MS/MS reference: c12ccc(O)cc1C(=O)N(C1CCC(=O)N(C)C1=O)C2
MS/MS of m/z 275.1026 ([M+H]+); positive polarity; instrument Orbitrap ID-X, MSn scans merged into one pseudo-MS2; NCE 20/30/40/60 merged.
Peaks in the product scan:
M/Z: 41.0386; 42.0338; 44.0494; 70.0650; 77.0384; 95.0490; 98.0598; 107.0490; 132.0443; 150.0548; 188.0706; 275.1030
I: 5; 44; 4; 32; 6; 3; 100; 9; 17; 40; 12; 6
ann: C3H5+; C2H4N+; C2H6N+; C4H8N+; C6H5+; C6H7O+; C5H8NO+; C7H7O+; C8H6NO+; C8H8NO2+; C11H10NO2+; C14H15N2O4+
